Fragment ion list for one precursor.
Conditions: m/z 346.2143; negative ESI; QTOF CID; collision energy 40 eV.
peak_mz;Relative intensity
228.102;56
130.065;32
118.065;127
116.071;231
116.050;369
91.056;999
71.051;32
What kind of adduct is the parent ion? [M-H]-
What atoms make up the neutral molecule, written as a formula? C19H29N3O3
Output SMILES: CC(C)C(O)C(=O)NC(Cc1ccccc1)C(=O)N1CCN(C)CC1
